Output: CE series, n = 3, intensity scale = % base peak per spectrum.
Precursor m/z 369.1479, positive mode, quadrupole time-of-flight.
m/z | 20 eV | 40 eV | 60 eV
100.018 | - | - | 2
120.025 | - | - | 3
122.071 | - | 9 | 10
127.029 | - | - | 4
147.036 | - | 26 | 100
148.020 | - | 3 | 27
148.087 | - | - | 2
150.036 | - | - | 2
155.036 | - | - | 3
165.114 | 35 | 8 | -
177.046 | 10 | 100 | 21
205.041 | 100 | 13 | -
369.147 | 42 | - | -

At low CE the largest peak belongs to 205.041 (C10H6FN2O2+); by high CE, 147.036 (C8H4FN2+) is largest.
1. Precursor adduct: [M+H]+
2. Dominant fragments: 205.041 C10H6FN2O2+, 177.046 C9H6FN2O+, 165.114 C8H13N4+, 148.020 C8H3FNO+, 147.036 C8H4FN2+
3. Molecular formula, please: C18H17FN6O2
4. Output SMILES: O=C(Cn1cnc2cccc(F)c2c1=O)N1CCN(c2ncccn2)CC1
